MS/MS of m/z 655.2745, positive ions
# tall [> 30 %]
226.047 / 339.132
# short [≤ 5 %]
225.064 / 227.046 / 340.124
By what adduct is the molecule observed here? [2M+Na]+
Give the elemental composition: C17H20N2O4
Which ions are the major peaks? 339.132 C17H20N2NaO4+, 226.047 C11H9NNaO3+
Functional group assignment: carboxylic acid, amide, benzene ring
Substance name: 2-methyl-2-[2-(2-phenyl-1,3-oxazol-4-yl)acetamido]pentanoic acid
Annotation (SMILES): CCCC(C)(NC(=O)Cc1coc(-c2ccccc2)n1)C(=O)O
Instrument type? Bruker timsTOF Pro 2
CE: 40 eV
Collision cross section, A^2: 244.4
